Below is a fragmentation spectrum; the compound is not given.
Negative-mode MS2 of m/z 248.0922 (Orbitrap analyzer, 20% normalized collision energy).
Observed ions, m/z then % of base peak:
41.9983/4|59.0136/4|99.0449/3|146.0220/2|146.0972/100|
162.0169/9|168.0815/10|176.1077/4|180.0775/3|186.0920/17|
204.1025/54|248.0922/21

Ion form [M-H]-; neutral M computed as 248.0922 + 1.0073 = 249.0995.
Only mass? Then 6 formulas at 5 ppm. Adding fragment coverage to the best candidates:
C7H16N5O3P +1.6 ppm, 54%
C11H17F2NOS -1.7 ppm, 51%
C13H15NO4 -2.5 ppm, 93%
C14H16FNS +2.9 ppm, 52%
Peak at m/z 168.0815: consistent with C12H10N- from C13H15NO4, impossible for C7H16N5O3P.
Going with C13H15NO4 here - most fragments fit it, -2.5 ppm off, RDBE 7.
Annotated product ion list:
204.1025 C12H14NO2-, loss of carbon dioxide (CO2)
186.0920 C12H12NO-, loss of CH2O3
168.0815 C12H10N-, loss of CH4O4
146.0972 C10H12N-, loss of C3H2O4
59.0136 C2H3O2-, loss of C11H11NO2; acetate or sugar cross-ring ion
Pieces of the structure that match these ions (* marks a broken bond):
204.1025 *C1C(C)OCC(=O)N1Cc1ccccc1
Structure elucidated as CC1OCC(=O)N(Cc2ccccc2)C1C(=O)O; its formula is C13H15NO4.
